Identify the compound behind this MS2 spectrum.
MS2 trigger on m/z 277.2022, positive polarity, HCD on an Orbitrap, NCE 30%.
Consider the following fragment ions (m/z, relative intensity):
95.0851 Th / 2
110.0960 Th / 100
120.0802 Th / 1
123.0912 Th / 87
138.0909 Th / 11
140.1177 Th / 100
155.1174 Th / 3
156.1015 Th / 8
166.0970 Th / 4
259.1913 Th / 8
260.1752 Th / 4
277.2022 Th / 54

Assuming [M+H]+, what neutral mass results? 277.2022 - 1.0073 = 276.1949 Da.
4 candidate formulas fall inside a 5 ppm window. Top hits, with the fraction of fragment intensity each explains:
C15H24N4O -0.3 ppm, 98%
C15H32S2 +1.4 ppm, 0%
C12H25FN4O2 -4.5 ppm, 69%
C14H28O5 +4.5 ppm, 0%
best_formula=C15H24N4O ppm_error=-0.3 rdbe=6
Peak-by-peak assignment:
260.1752 C15H22N3O+, loss of ammonia (H3N)
259.1913 C15H23N4+, loss of water (H2O)
166.0970 C8H12N3O+, loss of C7H13N
155.1174 C8H15N2O+, loss of C7H10N2
140.1177 C7H14N3+, loss of C8H11NO
138.0909 C8H12NO+, loss of C7H13N3
123.0912 C7H11N2+, loss of C8H14N2O
110.0960 C7H12N+, loss of C8H13N3O
Identified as c1c(CCNC(=O)C23CCCC2NCC3)nn(C)c1C (molecular formula C15H24N4O).
